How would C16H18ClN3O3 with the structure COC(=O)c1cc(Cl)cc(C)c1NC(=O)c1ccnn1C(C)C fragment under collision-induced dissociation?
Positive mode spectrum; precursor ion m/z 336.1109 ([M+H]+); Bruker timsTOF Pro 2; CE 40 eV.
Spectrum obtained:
95.024:100 133.053:3 168.022:4 194.001:11 216.032:2 262.039:38
Collision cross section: 181.0
